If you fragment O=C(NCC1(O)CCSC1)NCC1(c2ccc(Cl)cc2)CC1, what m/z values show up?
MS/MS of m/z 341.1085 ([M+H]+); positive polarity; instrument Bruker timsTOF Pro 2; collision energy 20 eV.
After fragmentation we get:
[85.0394, 5] C3H5N2O+ / [99.0268, 84] C5H7S+ / [116.0534, 39] C5H10NS+ / [134.0641, 100] C5H12NOS+ / [159.0590, 8] C6H11N2OS+ / [165.0473, 10] C10H10Cl+ / [182.0737, 41] C10H13ClN+ / [196.0761, 4] / [197.0838, 17] C10H14ClN2+ / [237.0798, 13] C12H14ClN2O+ / [323.0989, 84] C16H20ClN2OS+ / [327.0995, 4] / [341.1091, 23] C16H22ClN2O2S+
